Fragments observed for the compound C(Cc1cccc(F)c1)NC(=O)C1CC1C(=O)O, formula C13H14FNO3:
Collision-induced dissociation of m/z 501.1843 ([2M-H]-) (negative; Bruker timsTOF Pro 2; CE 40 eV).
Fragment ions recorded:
<peaks>
* 250.0885/100
* 128.0354/35
* 109.0458/29
* 84.0455/4
* 206.0990/2
</peaks>
